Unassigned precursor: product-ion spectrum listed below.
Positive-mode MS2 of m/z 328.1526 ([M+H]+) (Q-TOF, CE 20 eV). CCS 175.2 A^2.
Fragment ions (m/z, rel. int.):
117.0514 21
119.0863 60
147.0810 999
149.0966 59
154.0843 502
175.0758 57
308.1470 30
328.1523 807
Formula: C17H20F3NO2
Smiles: Cc1cc2c(cc1C)OC(C(=O)NCC1(C(F)(F)F)CCC1)C2
